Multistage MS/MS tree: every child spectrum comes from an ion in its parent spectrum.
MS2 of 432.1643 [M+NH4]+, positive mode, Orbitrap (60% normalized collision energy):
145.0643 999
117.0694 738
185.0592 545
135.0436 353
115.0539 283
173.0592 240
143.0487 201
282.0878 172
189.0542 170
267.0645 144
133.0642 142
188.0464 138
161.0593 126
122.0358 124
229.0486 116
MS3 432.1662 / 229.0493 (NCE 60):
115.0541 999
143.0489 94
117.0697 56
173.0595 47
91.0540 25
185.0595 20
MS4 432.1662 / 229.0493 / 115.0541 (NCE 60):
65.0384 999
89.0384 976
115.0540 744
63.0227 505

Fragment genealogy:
C22H26NO8+, minus C9H17NO4 gives C13H9O4+, minus C4H2O4 gives C9H7+
formula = C22H22O8
np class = Shikimates and Phenylpropanoids / Lignans
smiles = COc1cc(C2c3cc4c(cc3C(O)C3COC(=O)C23)OCO4)cc(OC)c1OC
name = podophyllotoxin
reported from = Sinopodophyllum hexandrum, Podophyllum peltatum, Dysosma pleiantha, Linum flavum and others
